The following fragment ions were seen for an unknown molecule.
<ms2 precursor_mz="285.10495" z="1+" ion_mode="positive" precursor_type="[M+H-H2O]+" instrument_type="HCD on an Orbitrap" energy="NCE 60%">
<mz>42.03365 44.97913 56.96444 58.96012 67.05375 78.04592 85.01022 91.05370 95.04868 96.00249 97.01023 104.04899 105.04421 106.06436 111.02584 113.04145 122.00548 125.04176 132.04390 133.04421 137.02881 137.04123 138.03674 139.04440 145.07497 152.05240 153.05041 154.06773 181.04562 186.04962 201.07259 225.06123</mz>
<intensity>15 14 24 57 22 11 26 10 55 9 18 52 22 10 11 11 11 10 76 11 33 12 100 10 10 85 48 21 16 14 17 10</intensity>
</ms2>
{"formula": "C16H18N2O2S", "name": "N'-[1-(5-ethyl-2-thienyl)ethylidene]-2-hydroxy-2-phenylacetohydrazide", "smiles": "CCc1ccc(C(C)=NNC(=O)C(O)c2ccccc2)s1"}
